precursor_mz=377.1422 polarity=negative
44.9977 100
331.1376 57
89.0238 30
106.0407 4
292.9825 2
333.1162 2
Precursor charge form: [M+HCOO]-. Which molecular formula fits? C17H18F2N4O. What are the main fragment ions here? 331.1376 C17H17F2N4O-; 106.0407 C5H4N3-. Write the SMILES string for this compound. O=C(C1NCc2[nH]ncc21)N1CCC(c2cccc(F)c2F)CC1. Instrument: Orbitrap ID-X. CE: NCE 20.
